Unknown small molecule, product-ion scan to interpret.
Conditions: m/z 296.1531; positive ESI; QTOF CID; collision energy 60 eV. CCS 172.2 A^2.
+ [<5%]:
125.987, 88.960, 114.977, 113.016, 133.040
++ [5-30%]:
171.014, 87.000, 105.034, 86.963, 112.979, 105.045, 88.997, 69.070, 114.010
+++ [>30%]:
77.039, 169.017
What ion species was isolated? [M+H]+. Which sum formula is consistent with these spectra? C15H22ClN3O. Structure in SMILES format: O=C(NC1CCCCCCC1)c1[nH]nc(C2CC2)c1Cl.
